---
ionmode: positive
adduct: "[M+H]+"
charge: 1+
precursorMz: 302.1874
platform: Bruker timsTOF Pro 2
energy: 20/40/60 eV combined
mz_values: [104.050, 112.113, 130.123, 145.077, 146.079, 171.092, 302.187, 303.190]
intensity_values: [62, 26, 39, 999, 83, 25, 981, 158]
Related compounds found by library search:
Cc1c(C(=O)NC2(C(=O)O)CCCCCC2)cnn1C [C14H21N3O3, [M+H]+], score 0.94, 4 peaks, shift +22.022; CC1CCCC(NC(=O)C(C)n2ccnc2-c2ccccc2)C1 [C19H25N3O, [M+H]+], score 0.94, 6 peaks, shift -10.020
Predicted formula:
C17H23N3O2
Ring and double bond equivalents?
8
Elucidated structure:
CC(C)C(O)CNC(=O)C(C)n1ccnc1-c1ccccc1
